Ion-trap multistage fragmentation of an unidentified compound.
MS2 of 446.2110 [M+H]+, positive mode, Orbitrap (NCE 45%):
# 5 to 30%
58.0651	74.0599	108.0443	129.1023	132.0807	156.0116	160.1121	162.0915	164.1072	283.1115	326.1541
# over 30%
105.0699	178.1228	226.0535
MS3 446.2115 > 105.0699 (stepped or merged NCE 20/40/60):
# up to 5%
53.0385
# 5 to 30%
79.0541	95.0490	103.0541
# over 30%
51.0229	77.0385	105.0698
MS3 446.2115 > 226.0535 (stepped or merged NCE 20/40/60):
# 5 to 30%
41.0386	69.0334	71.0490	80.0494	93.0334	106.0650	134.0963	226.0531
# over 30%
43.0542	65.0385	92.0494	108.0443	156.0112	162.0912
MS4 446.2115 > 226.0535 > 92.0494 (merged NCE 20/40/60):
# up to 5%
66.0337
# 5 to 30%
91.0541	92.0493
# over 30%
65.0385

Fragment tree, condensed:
C23H32N3O4S+ -(C15H23N3O4S)-> C8H9+
C23H32N3O4S+ -(C13H20N2O)-> C10H12NO3S+ -(C4H6O3S)-> C6H6N+
Molecular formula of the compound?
C23H31N3O4S
Deduced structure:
CC(C)C(=O)Nc1ccc(S(=O)(=O)NCCCN2CCOC(c3ccccc3)C2)cc1
